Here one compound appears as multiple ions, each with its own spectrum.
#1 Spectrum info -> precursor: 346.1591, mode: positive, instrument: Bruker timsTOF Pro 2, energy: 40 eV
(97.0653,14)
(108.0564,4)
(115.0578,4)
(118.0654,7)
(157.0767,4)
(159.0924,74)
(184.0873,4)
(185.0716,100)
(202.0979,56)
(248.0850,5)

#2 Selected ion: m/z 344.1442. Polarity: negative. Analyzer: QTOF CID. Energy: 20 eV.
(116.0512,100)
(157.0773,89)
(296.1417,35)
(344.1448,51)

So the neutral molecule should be 345.1518 from 346.1591 as [M+H]+, 345.1515 from 344.1442 as [M-H]-.
FORMULA	C18H23N3O2S
FRAGMENTS	from the [M+H]+ precursor, 248.0850 C12H14N3OS+; 202.0979 C11H12N3O+; 185.0716 C11H9N2O+; 159.0924 C10H11N2+; 97.0653 C6H9O+
NAME	5-methyl-N-{[4-(methylsulfanyl)oxan-4-yl]methyl}-1-phenyl-1H-pyrazole-3-carboxamide
SMILES	n1(-c2ccccc2)nc(C(=O)NCC2(SC)CCOCC2)cc1C
